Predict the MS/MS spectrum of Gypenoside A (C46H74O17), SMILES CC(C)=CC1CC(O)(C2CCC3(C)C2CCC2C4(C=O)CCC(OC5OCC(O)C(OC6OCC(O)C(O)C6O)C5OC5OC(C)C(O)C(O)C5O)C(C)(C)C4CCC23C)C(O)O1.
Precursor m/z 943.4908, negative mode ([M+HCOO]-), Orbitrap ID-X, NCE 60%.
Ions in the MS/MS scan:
(55.0186 30)
(59.0135 999)
(71.0135 520)
(73.0292 297)
(83.0135 138)
(85.0292 491)
(86.0007 40)
(89.0241 143)
(101.0242 633)
(103.0398 58)
(113.0242 90)
(131.0347 424)
(301.2538 36)
(329.2483 397)
(331.2639 173)
(349.2749 40)
(359.2585 112)
(373.2744 323)
(375.2899 108)
(403.2853 348)
